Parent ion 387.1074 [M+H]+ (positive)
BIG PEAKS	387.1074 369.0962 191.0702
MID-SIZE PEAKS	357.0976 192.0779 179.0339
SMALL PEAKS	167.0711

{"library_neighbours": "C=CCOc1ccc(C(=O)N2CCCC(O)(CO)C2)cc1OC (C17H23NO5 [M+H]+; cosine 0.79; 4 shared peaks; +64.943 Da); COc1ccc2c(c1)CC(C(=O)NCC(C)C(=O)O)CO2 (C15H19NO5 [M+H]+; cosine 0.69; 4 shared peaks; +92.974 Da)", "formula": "C20H18O8", "fragments": "369.0962 C20H17O7+; 192.0779 C11H12O3+; 191.0702 C11H11O3+", "neutral_losses": "H2O (water) to 369.0962", "smiles": "OCC1Oc2cc3ccc(=O)oc3cc2OC1c1cc(OC)c(O)c(OC)c1", "name": "Moluccanin", "instrument": "Orbitrap ID-X", "collision_energy": "NCE 20%"}
